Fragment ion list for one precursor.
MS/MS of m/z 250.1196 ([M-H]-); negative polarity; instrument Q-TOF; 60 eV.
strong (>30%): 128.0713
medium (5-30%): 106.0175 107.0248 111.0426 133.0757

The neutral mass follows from [M-H]- as 250.1196 + 1.0073 = 251.1269 Da.
At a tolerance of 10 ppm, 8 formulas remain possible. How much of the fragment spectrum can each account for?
C12H17N3O3 -0.5 ppm, 100%
C9H18FN3O4 -5.0 ppm, 89%
C10H22NO4P -7.0 ppm, 92%
C11H22ClNO3 -7.7 ppm, 92%
Fragment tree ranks C12H17N3O3 first (-0.5 ppm, RDBE 6).
Fragment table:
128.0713 C6H10NO2-, loss of C6H6N2O
107.0248 C5H3N2O-, loss of C7H13NO2
106.0175 C5H2N2O-, loss of C7H14NO2
Assign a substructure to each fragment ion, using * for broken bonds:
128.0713 *NC(CC1CC1)C(=O)O
107.0248 *C(=O)Cc1cnn(*)c1
106.0175 *C(=O)Cc1cnn(*)c1
Note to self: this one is Cn1cc(CC(=O)NC(CC2CC2)C(=O)O)cn1, C12H17N3O3.
